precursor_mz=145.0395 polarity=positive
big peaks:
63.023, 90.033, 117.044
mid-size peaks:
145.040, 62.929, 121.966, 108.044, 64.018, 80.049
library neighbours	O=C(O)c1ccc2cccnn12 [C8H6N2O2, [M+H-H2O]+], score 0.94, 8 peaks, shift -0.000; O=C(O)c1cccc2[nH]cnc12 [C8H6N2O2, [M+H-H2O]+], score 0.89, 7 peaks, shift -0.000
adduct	[M+H-H2O]+
formula	C8H6N2O2
groups	carboxylic acid; pyridine
smiles	O=C(O)c1c[nH]c2cccnc12
instrument	Orbitrap ID-X
collision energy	merged NCE 20/60
